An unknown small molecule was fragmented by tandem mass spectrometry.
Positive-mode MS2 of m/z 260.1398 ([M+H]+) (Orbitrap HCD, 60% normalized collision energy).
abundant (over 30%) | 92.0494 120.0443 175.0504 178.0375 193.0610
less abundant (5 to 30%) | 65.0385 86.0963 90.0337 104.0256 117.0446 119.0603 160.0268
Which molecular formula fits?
C14H17N3O2
2D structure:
COc1cccc2c(C(=O)N3CCCCC3)n[nH]c12
